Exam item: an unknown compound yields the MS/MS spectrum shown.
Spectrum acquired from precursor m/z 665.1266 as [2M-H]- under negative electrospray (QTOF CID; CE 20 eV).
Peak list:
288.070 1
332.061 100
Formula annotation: C16H15NO5S. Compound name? 4-[(5-methoxy-2,3-dihydro-1H-indol-1-yl)sulfonyl]benzoic acid. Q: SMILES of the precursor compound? COc1ccc2c(c1)CCN2S(=O)(=O)c1ccc(C(=O)O)cc1.
